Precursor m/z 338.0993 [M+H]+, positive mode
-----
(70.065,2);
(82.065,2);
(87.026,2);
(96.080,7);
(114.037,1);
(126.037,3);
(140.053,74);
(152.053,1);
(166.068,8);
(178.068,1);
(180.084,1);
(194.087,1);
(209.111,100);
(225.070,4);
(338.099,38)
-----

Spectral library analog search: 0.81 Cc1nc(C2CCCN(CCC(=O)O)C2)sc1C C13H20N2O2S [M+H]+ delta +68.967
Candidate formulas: C8H21Cl2N5O5 (+0.1 ppm), C15H19N3O2S2 (+0.5 ppm), C15H11N7O3 (-0.9 ppm), C12H20NO8P (-1.9 ppm), C13H20ClNO7 (-2.4 ppm); 43 CHNOPSFCl formulas within 5 ppm
Formula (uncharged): C15H19N3O2S2
Which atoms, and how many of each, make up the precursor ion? C15H20N3O2S2+
Peak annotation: 209.111 C11H17N2S+, 166.068 C9H12NS+, 140.053 C7H10NS+
Can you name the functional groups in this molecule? carboxylic acid; tertiary amine; piperidine; thiazole
Annotated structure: Cc1nc(C2CCCN(Cc3nc(C(=O)O)cs3)C2)sc1C
MS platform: Orbitrap ID-X
CE: stepped or merged NCE 20/30/60
